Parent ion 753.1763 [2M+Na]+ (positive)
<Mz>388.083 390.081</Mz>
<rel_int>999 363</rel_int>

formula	C20H16ClN3O2
precursor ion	C40H32Cl2N6NaO4+
instrument	Bruker timsTOF Pro 2
collision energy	stepped 20/40/60 eV
ccs	261.1
